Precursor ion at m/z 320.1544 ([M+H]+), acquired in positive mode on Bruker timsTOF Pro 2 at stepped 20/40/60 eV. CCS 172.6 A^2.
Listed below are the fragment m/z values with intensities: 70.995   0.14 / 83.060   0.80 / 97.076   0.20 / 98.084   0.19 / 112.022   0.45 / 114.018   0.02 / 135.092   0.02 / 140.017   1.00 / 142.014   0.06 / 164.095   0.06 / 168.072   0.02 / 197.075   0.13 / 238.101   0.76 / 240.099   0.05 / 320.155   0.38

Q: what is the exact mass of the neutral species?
319.1467
Molecular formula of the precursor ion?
C15H22N5OS+
What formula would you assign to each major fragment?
238.101 C11H16N3OS+, 197.075 C9H13N2OS+, 140.017 C6H6NOS+, 112.022 C5H6NS+, 98.084 C5H10N2+, 97.076 C5H9N2+, 83.060 C4H7N2+
Assigned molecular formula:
C15H21N5OS
Write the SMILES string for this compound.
C1CN(C(=O)c2sc(C)nc2C)CC(c2nccn2C)N1C
Identity:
4-(2,4-dimethyl-1,3-thiazole-5-carbonyl)-1-methyl-2-(1-methyl-1H-imidazol-2-yl)piperazine
